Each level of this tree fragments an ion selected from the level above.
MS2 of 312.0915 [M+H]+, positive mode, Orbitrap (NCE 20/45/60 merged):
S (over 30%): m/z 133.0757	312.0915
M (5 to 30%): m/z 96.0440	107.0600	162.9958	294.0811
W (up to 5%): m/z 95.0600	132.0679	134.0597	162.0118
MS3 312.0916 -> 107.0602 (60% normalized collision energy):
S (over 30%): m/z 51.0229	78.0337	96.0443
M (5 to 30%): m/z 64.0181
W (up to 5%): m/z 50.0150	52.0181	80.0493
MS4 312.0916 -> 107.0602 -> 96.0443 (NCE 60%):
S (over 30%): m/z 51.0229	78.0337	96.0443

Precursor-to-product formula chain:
C15H14N5OS+ -(C9H7N3OS)-> C6H7N2+
formula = C15H13N5OS
smiles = O=C(NC1CN(c2ccccn2)C1)c1ccc2nsnc2c1
